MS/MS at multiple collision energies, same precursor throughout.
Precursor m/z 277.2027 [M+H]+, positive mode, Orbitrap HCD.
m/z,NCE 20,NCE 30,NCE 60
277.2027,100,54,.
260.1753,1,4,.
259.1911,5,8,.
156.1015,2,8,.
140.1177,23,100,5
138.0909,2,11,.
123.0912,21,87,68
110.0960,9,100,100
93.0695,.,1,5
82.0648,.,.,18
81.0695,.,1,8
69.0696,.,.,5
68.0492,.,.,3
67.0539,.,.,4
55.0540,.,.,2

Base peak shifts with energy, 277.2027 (C15H25N4O+) first, then 110.0960 (C7H12N+) at the top of the ramp.
FORMULA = C15H24N4O
SMILES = Cc1cc(CCNC(=O)C23CCCC2NCC3)nn1C
